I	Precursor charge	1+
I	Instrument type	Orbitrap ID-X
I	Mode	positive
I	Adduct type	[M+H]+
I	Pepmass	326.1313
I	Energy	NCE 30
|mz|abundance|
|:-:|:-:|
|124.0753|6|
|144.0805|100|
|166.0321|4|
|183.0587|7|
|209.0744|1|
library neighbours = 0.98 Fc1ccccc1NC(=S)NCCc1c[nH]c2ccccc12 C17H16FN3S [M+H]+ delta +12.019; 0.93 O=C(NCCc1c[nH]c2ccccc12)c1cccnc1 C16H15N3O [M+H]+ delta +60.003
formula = C18H19N3OS
fragments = 183.0587 C8H11N2OS+; 144.0805 C10H10N+; 124.0753 C7H10NO+
groups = methoxy, aniline nitrogen, benzene ring, indole
smiles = COc1ccc(NC(=S)NCCc2c[nH]c3ccccc23)cc1
